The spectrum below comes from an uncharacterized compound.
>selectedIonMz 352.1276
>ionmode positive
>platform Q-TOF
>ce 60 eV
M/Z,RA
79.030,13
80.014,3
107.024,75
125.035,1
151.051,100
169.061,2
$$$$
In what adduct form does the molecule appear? [M+H]+
Neutral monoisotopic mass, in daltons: 351.1195
Precursor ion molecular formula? C17H17F3N3O2+
Chemical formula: C17H16F3N3O2
Rings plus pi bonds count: 10
Name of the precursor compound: 2-{5H,6H,8H-imidazo[2,1-c][1,4]oxazine-2-carbonyl}-8-(trifluoromethyl)-1,2,3,4-tetrahydroisoquinoline
Enter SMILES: O=C(c1cn2c(n1)COCC2)N1CCc2cccc(C(F)(F)F)c2C1
